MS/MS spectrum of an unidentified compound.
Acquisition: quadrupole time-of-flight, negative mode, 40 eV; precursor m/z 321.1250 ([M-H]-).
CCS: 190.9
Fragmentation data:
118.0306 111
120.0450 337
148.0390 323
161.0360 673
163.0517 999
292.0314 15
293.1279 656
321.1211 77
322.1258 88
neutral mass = 322.1317
precursor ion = C19H17N2O3-
fragments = 293.1279 C18H17N2O2-, 163.0517 C8H7N2O2-, 161.0360 C8H5N2O2-
neutral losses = CO (carbon monoxide) to 293.1279
formula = C19H18N2O3
rdbe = 12
groups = amide, lactam, benzene ring
smiles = CC1(NC(=O)c2ccc3c(c2)NC(=O)CO3)Cc2ccccc2C1
